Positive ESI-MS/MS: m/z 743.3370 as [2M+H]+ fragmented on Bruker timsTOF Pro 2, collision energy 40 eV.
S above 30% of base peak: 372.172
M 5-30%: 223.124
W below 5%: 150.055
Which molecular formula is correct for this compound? C20H22FN3O3. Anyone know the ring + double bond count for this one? 11. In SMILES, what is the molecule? CCc1c[nH]c(=O)c(C(=O)N2CCCN(C(=O)c3ccccc3F)CC2)c1.
